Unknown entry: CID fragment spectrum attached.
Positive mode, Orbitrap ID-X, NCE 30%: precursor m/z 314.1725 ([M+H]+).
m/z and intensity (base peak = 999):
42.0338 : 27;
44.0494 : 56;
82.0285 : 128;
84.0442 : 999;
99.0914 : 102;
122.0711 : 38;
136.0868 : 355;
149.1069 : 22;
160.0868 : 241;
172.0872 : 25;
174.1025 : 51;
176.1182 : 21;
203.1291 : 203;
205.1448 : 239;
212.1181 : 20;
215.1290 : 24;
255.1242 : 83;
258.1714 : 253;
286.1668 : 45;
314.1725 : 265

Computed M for [M+H]+: 314.1725 - 1.0073 = 313.1652
Searched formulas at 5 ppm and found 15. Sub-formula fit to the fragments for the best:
C15H19N7O +0.4 ppm, 100%
C17H22F3NO -0.4 ppm, 44%
C12H20FN7O2 -3.3 ppm, 98%
C14H23N3O5 +4.6 ppm, 60%
C13H24N5O2P -4.9 ppm, 89%
Coverage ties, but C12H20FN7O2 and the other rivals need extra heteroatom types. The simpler C15H19N7O is right (+0.4 ppm; RDBE 10).
Fragment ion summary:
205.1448 C11H17N4+, loss of C4H3N3O
203.1291 C11H15N4+, loss of C4H5N3O
160.0868 C9H10N3+, loss of C6H10N4O
136.0868 C7H10N3+, loss of C8H10N4O
44.0494 C2H6N+, loss of C13H14N6O
The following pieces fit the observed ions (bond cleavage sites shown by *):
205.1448 *N1CC2CN(c3nccc(C)n3)CC2C1
203.1291 *N1CC2CN(c3nccc(C)n3)CC2C1
160.0868 *C1CN(c2nccc(C)n2)CC1*
136.0868 *CN(C*)c1nccc(C)n1
Correct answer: C1C2CN(C(=O)c3cn(C)nn3)CC2CN1c1nccc(C)n1 with formula C15H19N7O
